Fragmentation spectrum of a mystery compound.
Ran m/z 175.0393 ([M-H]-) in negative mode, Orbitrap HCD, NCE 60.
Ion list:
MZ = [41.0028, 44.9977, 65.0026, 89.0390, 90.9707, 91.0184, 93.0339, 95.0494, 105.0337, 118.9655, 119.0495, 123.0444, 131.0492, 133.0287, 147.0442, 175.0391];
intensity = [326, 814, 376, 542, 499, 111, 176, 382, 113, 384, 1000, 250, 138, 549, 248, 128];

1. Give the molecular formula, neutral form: C10H8O3
2. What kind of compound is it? Hydroxycoumarins
3. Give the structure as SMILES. Cc1cc(=O)oc2cc(O)ccc12
4. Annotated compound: 4-methylumbelliferone
